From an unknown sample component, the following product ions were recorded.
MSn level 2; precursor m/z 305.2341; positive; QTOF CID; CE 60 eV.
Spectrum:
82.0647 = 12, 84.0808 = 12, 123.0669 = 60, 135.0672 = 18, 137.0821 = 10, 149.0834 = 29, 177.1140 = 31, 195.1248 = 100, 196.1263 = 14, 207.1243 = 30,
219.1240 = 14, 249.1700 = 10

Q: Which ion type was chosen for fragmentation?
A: [M+H]+
Q: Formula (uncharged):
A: C17H28N4O
Q: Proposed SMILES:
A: CC(C)(C)OC1CCN(c2cc(NCC3CC3)ncn2)CC1
Q: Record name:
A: 6-[4-(tert-butoxy)piperidin-1-yl]-N-(cyclopropylmethyl)pyrimidin-4-amine
